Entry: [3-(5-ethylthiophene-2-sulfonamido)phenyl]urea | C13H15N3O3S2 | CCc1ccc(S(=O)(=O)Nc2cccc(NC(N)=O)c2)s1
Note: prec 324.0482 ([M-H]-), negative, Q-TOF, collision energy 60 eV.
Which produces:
77.9663,"41" NO2S-
91.0303,"2"
96.0039,"3" C5H4S-
106.0536,"9" C6H6N2-
107.0613,"2" C6H7N2-
110.0074,"3" C5H4NS-
111.0275,"100" C6H7S-
190.0004,"32" C6H8NO2S2-
Ion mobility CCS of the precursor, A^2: 172.8
